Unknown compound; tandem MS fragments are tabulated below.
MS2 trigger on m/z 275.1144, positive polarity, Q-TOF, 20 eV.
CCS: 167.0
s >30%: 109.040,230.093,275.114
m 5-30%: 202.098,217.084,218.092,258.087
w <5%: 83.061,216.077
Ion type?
[M+H]+
Uncharged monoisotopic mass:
274.1066
Write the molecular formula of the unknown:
C13H14N4O3
Connectivity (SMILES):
Cn1cc(C(=O)Nc2ccc(OCC(N)=O)cc2)cn1
